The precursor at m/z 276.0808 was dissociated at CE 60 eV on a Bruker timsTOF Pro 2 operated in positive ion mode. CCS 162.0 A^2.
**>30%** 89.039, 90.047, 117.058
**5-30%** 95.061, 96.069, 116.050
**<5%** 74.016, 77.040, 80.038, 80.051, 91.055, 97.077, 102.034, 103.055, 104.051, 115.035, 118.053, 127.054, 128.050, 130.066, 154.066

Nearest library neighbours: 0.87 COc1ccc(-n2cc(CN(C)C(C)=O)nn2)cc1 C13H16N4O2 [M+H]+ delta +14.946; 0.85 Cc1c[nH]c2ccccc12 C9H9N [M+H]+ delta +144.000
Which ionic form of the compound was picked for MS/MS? [M+H]+
Formula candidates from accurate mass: C8H16F2NO5P (+0.4 ppm), C8H16F3N3S2 (-0.9 ppm), C13H13N3O2S (+2.5 ppm), C10H11F6NO (-3.5 ppm), C18H10FNO (-4.1 ppm); 34 CHNOPSFCl formulas within 10 ppm
Give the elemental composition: C13H13N3O2S
Peak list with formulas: 117.058 C8H7N+, 116.050 C8H6N+, 103.055 C8H7+, 97.077 C5H9N2+, 96.069 C5H8N2+, 95.061 C5H7N2+
Title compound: N-(3-ethynylphenyl)-1,2-dimethyl-1H-imidazole-4-sulfonamide
Write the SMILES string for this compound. C#Cc1cccc(NS(=O)(=O)c2cn(C)c(C)n2)c1
